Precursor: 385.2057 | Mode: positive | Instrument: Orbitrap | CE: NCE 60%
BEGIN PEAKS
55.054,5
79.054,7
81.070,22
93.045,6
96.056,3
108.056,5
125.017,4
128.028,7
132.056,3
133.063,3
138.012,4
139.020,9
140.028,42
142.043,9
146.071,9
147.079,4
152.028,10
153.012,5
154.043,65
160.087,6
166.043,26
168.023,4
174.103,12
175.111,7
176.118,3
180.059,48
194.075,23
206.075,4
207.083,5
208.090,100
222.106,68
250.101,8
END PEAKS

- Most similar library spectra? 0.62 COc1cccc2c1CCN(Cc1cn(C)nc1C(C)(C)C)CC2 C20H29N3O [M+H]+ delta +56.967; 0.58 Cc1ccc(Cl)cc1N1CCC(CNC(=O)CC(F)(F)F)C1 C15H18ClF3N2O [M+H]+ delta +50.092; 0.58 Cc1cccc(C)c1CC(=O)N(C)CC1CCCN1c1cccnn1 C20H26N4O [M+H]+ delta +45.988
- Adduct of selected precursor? [M+H]+
- Assigned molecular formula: C21H28N4OS
- Fragmentation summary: 222.106 C11H16N3S+; 208.090 C10H14N3S+; 180.059 C8H10N3S+; 154.043 C6H8N3S+; 140.028 C5H6N3S+
- Proposed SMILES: CCc1cccc(C)c1NC(=O)CSc1nccnc1N1CCCC(C)C1
